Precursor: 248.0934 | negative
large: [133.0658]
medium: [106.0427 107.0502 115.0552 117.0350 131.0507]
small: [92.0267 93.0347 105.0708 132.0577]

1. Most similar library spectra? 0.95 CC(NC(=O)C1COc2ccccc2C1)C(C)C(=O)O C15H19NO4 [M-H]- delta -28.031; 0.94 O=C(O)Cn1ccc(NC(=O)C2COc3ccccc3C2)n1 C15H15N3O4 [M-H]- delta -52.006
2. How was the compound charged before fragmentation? [M-H]-
3. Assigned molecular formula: C13H15NO4
4. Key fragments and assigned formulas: 133.0658 C9H9O-, 117.0350 C8H5O-, 106.0427 C7H6O-
5. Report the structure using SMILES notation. O=C(O)CCNC(=O)C1COc2ccccc2C1
6. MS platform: Bruker timsTOF Pro 2
7. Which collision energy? 60 eV
